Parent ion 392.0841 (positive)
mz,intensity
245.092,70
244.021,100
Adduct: [M+H]+
Formula: C16H17N5O3S2
Smiles: COc1ccccc1-c1noc(CCCC(=O)Nc2nnc(SC)s2)n1
Instrument: Orbitrap ID-X
Collision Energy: NCE 20%
